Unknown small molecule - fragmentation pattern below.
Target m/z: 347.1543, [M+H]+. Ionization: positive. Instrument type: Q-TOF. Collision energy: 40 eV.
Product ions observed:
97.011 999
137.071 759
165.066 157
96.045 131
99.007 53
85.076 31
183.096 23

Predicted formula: C17H22N4O2S. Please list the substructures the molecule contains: amide; tertiary amine; piperazine; thiophene; pyrimidine. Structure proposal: Cc1nc(C)c(CC(=O)N2CCN(Cc3cccs3)CC2)c(=O)[nH]1.
